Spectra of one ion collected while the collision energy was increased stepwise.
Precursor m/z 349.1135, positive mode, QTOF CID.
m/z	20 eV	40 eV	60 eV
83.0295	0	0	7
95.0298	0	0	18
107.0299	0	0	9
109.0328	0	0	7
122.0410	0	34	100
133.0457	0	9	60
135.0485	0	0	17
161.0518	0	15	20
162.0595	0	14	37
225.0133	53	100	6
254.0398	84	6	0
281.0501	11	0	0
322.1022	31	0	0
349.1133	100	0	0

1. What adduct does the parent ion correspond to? [M+H]+
2. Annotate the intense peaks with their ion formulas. 322.1022 C15H17FN3O2S+; 281.0501 C11H10FN4O2S+; 254.0398 C10H9FN3O2S+; 225.0133 C9H6FN2O2S+; 162.0595 C6H12NO2S+; 161.0518 C9H6FN2+; 95.0298 C6H4F+
3. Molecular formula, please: C16H17FN4O2S
4. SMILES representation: N#CCN(C1CCCC1)S(=O)(=O)c1cnn(-c2ccccc2F)c1
